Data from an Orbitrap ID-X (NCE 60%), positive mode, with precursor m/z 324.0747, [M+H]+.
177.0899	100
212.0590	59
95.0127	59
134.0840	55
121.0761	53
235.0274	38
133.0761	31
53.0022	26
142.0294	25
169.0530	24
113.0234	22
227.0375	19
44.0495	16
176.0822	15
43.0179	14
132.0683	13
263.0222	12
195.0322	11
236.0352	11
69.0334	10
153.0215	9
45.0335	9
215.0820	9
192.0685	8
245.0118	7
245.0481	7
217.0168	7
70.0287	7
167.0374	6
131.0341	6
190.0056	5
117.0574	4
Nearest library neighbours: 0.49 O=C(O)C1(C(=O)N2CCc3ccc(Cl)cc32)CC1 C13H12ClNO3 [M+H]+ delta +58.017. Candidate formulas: C7H13F4N5O3S (-0.3 ppm), C14H14ClN3O4 (+0.4 ppm), C8H15F2NO10 (+3.2 ppm), C12H18FNO4S2 (+4.0 ppm); 38 CHNOPSFCl formulas within 5 ppm. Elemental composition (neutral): C14H14ClN3O4. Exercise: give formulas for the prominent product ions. 212.0590 C9H11ClN3O+, 134.0840 C8H10N2+, 95.0127 C5H3O2+. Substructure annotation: carboxylic acid; amide; urea; benzene ring; aryl chloride. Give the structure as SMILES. O=C1NCCN1c1cc(NC(=O)C2(C(=O)O)CC2)ccc1Cl.
